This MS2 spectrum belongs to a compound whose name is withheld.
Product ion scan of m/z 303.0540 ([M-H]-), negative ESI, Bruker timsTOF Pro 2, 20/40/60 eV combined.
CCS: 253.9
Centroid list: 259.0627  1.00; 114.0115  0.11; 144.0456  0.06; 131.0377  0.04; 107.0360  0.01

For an [M-H]- ion, the uncharged species has mass 303.0540 + 1.0073 = 304.0613 Da.
Accurate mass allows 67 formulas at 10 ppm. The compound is C15H13ClN2O3 (-0.6 ppm, 10 rings plus double bonds).
Fragment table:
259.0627 C14H12ClN2O-, loss of carbon dioxide (CO2)
144.0456 C9H6NO-, loss of C6H6ClNO2
131.0377 C5H8ClN2-, loss of C10H4O3
114.0115 C5H5ClN-, loss of C10H7NO3
Matched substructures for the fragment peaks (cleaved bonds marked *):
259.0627 *C1CN(C(=O)c2cc(Cl)cn2C)c2ccccc21
114.0115 *c1cc(Cl)cn1C
Pretty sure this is 1-(4-chloro-1-methyl-1H-pyrrole-2-carbonyl)-2,3-dihydro-1H-indole-3-carboxylic acid, C15H13ClN2O3, SMILES Cn1cc(Cl)cc1C(=O)N1CC(C(=O)O)c2ccccc21.
